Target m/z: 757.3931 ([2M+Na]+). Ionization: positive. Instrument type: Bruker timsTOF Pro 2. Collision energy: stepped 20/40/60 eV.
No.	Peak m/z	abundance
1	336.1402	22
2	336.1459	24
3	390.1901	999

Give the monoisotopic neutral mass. 367.2008. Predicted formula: C20H25N5O2. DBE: 11. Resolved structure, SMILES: CC1CN(Cc2cccnc2)CCN1C(=O)c1cnc(OCC2CC2)cn1.
